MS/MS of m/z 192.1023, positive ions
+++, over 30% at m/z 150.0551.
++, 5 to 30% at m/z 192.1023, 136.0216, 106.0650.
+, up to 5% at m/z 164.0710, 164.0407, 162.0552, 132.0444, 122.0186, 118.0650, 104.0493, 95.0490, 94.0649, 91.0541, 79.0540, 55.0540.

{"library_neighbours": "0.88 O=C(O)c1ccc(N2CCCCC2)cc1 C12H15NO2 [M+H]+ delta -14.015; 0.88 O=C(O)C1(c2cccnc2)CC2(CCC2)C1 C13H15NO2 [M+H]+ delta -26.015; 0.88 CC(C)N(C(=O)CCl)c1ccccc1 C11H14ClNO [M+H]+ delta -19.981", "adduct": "[M+H]+", "formula": "C11H13NO2", "rdbe": "6", "groups": "carboxylic acid, aniline nitrogen, benzene ring, pyrrolidine", "smiles": "c1ccc(N2CCCC2)cc1C(=O)O", "instrument": "Orbitrap ID-X", "collision_energy": "45% (normalized)"}
